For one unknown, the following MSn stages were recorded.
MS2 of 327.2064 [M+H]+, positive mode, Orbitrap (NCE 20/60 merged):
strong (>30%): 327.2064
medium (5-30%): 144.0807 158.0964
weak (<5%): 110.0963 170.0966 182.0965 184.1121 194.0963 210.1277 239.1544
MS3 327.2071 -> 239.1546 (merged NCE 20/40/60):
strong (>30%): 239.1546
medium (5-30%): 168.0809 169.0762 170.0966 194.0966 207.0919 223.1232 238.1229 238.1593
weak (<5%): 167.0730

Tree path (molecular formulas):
C20H27N2O2+ -(C4H8O2)-> C16H19N2+
1. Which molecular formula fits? C20H26N2O2
2. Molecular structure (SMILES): CCC1C2CC3C4N(C)c5ccccc5C45CC(C2C5O)N3C1O
3. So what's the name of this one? ajmaline
4. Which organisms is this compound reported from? Rauvolfia serpentina, Rauvolfia volkensii, Rauvolfia verticillata, Rauvolfia yunnanensis and others
